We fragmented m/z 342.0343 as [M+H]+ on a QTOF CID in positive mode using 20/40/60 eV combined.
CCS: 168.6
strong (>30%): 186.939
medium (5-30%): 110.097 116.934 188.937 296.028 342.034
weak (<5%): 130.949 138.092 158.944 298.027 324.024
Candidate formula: C14H16BrNO4
Calculated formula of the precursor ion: C14H17BrNO4+
Main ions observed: 324.024 C14H15BrNO3+, 296.028 C13H15BrNO2+, 186.939 C6H4BrO2+, 158.944 C5H4BrO+, 116.934 C3H2Br+, 110.097 C7H12N+
rdbe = 7
Which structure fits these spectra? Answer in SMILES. Cc1oc(Br)cc1C(=O)N1CCC2(C(=O)O)CCCC12
